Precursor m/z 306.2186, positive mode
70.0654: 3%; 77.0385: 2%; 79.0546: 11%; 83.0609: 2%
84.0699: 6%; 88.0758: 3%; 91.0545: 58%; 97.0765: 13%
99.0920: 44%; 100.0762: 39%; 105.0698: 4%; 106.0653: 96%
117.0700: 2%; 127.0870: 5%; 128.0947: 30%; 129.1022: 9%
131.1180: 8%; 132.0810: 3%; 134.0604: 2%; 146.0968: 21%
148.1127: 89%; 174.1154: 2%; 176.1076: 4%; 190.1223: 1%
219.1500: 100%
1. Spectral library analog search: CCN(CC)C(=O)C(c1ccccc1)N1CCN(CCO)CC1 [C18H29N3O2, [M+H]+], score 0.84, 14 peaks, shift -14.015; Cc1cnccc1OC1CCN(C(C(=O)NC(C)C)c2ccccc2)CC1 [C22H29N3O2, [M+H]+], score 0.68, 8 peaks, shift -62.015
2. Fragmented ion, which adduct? [M+H]+
3. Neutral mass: 305.2103
4. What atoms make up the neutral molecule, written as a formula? C17H27N3O2
5. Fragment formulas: 219.1500 C13H19N2O+, 148.1127 C10H14N+, 146.0968 C10H12N+, 128.0947 C6H12N2O+, 106.0653 C7H8N+, 100.0762 C5H10NO+, 99.0920 C5H11N2+, 91.0545 C7H7+
6. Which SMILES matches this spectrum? CC(C)NC(=O)C(c1ccccc1)N1CCN(CCO)CC1
7. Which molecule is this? 2-[4-(2-hydroxyethyl)piperazin-1-yl]-2-phenyl-N-(propan-2-yl)acetamide
8. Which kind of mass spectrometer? Bruker timsTOF Pro 2
9. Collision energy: 40 eV
10. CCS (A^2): 176.4
